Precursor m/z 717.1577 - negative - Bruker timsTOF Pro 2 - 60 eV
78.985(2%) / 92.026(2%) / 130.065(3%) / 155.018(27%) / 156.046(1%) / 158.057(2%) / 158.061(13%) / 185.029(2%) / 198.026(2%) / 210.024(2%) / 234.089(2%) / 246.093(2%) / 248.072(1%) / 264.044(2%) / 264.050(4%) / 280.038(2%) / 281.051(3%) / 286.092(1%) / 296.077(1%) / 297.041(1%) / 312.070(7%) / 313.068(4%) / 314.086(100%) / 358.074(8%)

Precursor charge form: [2M-H]-. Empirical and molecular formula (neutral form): C18H17NO5S. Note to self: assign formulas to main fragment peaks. 358.074 C18H16NO5S-; 314.086 C17H16NO3S-; 312.070 C17H14NO3S-; 158.061 C10H8NO-; 155.018 C7H7O2S-. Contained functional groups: carboxylic acid; amide; sulfone; benzene ring. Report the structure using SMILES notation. CS(=O)(=O)c1cccc(C(=O)N2Cc3ccccc3CC2C(=O)O)c1.
